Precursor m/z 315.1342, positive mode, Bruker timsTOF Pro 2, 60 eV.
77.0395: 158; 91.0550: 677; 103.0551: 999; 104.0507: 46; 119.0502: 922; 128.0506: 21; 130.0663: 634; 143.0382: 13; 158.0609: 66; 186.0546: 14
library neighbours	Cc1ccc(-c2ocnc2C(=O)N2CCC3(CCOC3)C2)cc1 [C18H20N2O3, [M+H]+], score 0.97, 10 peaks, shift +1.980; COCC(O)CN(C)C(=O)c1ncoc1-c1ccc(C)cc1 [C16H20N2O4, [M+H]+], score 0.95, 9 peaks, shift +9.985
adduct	[M+H]+
formula	C17H18N2O4
fragments	130.0663 C9H8N+, 91.0550 C7H7+, 77.0395 C6H5+
diagnostic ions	77.0395 = phenyl
name	3-methyl-1-[5-(4-methylphenyl)-1,3-oxazole-4-carbonyl]pyrrolidine-3-carboxylic acid
smiles	Cc1ccc(-c2ocnc2C(=O)N2CCC(C)(C(=O)O)C2)cc1
